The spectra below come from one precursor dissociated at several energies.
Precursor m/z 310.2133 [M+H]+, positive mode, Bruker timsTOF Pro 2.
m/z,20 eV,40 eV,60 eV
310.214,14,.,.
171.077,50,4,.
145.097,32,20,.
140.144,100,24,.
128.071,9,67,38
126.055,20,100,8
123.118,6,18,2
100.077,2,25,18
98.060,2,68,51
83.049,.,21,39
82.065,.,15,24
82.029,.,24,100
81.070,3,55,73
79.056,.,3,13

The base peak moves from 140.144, C9H18N+, at the lowest energy to 82.029, C4H4NO+, at the highest.
Which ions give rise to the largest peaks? 171.077 C7H11N2O3+; 145.097 C6H13N2O2+; 140.144 C9H18N+; 128.071 C6H10NO2+; 126.055 C6H8NO2+; 123.118 C9H15+; 100.077 C5H10NO+; 98.060 C5H8NO+. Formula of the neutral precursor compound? C16H27N3O3. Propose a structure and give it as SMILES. NC(=O)C1CCC(CNC(=O)NC2CC2C2CCCCC2)O1. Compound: 5-[({[(1R,2S)-2-cyclohexylcyclopropyl]carbamoyl}amino)methyl]oxolane-2-carboxamide.
